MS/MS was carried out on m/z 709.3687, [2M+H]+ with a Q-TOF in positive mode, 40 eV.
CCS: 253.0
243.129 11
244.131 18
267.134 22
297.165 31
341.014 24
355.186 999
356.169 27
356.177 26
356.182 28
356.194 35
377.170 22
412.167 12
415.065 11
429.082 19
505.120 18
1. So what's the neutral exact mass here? 354.1804
2. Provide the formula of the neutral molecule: C18H22N6O2
3. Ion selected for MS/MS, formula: C36H45N12O4+
